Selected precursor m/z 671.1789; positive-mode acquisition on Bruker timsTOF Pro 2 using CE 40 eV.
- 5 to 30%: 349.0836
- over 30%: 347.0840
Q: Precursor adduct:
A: [2M+Na]+
Q: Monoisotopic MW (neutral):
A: 324.0944
Q: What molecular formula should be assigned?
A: C15H17FN2O3S
Q: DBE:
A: 8
